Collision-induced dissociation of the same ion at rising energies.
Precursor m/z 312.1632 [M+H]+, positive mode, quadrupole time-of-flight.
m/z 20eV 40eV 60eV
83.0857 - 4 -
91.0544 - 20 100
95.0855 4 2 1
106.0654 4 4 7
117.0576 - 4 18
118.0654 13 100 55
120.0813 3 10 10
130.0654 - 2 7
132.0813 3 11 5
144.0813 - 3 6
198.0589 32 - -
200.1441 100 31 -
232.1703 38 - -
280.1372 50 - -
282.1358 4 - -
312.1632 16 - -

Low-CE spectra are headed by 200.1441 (C14H18N+); high-CE spectra are headed by 91.0544 (C7H7+).
Question: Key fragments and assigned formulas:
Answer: 280.1372 C15H22NO2S+; 232.1703 C15H22NO+; 200.1441 C14H18N+; 198.0589 C9H12NO2S+; 132.0813 C9H10N+; 118.0654 C8H8N+; 117.0576 C8H7N+; 91.0544 C7H7+
Question: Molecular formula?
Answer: C16H25NO3S
Question: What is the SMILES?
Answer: C1CCCC1C(CNc1ccccc1CS(C)(=O)=O)OC
Question: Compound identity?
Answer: N-(2-cyclopentyl-2-methoxyethyl)-2-(methanesulfonylmethyl)aniline
